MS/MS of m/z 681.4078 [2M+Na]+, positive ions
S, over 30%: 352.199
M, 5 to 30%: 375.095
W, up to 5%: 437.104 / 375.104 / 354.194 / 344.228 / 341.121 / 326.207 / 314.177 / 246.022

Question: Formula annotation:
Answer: C19H27N3O2
Question: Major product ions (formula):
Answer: 352.199 C19H27N3NaO2+
Question: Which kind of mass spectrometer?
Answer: Bruker timsTOF Pro 2
Question: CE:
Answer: 20/40/60 eV combined
Question: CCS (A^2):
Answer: 267.6
